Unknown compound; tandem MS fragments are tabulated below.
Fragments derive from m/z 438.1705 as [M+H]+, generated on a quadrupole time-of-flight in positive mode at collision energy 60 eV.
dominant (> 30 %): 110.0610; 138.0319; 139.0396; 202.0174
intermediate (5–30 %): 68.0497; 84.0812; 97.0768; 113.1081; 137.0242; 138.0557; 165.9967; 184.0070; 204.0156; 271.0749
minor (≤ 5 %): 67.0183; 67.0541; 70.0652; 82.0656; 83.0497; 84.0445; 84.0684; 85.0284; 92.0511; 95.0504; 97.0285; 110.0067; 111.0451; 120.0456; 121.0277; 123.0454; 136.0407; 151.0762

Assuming [M+H]+, what neutral mass results? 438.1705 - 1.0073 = 437.1632 Da.
Formula: C20H27N3O6S, +2.7 ppm, RDBE 9 (one of 184 candidates at 10 ppm).
Identify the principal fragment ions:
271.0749 C11H15N2O4S+, loss of C9H13NO2
202.0174 C7H8NO4S+, loss of C13H20N2O2
184.0070 C7H6NO3S+, loss of C13H22N2O3
165.9967 C7H4NO2S+, loss of C13H24N2O4
113.1081 C6H13N2+, loss of C14H15NO6S
110.0610 C6H8NO+, loss of C14H20N2O5S
97.0768 C5H9N2+, loss of C15H19NO6S
84.0812 C5H10N+, loss of C15H18N2O6S
68.0497 C4H6N+, loss of C16H22N2O6S
Bond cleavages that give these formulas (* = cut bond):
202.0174 *C(=O)c1c(C)oc(C)c1S(N)(=O)=O
113.1081 *CCN1CCN(*)CC1
97.0768 *CN1CCN(*)CC1
Formula C20H27N3O6S - structure COc1cccc(OCCN2CCN(C(=O)c3c(C)oc(C)c3S(N)(=O)=O)CC2)c1.
